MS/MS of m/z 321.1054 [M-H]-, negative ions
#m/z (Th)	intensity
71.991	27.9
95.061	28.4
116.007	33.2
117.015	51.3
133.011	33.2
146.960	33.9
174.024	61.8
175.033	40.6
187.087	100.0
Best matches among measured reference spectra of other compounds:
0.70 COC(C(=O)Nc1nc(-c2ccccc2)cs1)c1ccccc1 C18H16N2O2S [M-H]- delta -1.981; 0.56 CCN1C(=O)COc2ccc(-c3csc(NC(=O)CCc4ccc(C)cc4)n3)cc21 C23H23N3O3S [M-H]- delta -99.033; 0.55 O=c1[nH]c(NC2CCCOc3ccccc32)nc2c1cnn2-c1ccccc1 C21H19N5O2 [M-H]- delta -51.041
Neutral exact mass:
322.1140
Elemental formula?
C19H18N2OS
How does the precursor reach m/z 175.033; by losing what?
C10H10O
Any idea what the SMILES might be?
CCC(C(=O)Nc1nc(-c2ccccc2)cs1)c1ccccc1
Instrument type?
Orbitrap ID-X
CE:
NCE 60
